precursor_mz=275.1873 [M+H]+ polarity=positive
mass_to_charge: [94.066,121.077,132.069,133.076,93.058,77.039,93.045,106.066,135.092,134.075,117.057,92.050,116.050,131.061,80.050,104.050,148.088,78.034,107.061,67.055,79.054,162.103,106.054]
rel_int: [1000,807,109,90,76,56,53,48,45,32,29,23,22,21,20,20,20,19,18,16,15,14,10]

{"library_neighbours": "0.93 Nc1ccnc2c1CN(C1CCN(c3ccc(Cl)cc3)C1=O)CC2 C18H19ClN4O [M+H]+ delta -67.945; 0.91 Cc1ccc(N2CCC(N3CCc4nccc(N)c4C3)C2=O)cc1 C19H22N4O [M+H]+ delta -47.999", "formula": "C15H22N4O", "smiles": "C(=O)(CN1CCc2nccc(N)c2C1)NCC1CCC1", "instrument": "Bruker timsTOF Pro 2", "collision_energy": "60 eV", "ccs": "172.8"}
